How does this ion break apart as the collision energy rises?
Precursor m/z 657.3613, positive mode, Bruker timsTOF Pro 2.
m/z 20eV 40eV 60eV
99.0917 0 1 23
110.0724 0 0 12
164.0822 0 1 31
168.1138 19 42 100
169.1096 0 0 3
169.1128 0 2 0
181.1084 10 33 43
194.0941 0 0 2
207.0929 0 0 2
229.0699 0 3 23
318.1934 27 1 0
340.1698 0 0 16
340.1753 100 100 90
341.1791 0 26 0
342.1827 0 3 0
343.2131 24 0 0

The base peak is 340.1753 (C16H23N5NaO2+) when the collision energy is low and 168.1138 (C8H14N3O+) when it is high.
adduct: [2M+Na]+
fragments: 340.1753 C16H23N5NaO2+, 229.0699 C9H10N4NaO2+, 181.1084 C8H13N4O+, 168.1138 C8H14N3O+, 164.0822 C8H10N3O+, 110.0724 C5H8N3+, 99.0917 C5H11N2+
formula: C16H23N5O2
smiles: Cn1cc(N2CCC(NC(=O)NCC3CC=CCC3)C2=O)cn1
name: 1-[(cyclohex-3-en-1-yl)methyl]-3-[1-(1-methyl-1H-pyrazol-4-yl)-2-oxopyrrolidin-3-yl]urea
